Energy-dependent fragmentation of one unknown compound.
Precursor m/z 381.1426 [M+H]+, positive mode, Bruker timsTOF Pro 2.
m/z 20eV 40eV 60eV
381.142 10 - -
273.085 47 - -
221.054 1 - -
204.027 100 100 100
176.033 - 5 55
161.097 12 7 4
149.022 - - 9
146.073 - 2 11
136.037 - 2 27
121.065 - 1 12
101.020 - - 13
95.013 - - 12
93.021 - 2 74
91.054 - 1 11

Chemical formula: C19H19F3N2O3. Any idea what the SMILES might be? C(=O)(c1ccc(OCC(F)(F)F)nc1)N1CCCC1c1ccc(OC)cc1.
